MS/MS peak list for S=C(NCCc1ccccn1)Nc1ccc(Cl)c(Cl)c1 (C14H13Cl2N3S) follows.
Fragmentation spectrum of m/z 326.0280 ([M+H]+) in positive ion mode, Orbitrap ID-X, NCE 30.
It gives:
ProductMz	RelativeIntensity
106.0649	999
123.0915	286
165.0481	433
